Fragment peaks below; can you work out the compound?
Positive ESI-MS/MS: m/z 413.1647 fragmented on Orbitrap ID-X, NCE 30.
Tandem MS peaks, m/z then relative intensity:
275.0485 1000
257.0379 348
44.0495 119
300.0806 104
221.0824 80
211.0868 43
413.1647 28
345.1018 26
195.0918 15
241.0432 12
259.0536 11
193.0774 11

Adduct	[M+H]+
Formula	C21H24N4O3S
Name	N-CYCLOPENTYL-2-(N-METHYL2-PHENYL-1H-1,3-BENZODIAZOLE-5-SULFONAMIDO)ACETAMIDE
Smiles	O=S(=O)(c1ccc2nc(-c3ccccc3)[nH]c2c1)N(C)CC(=O)NC1CCCC1
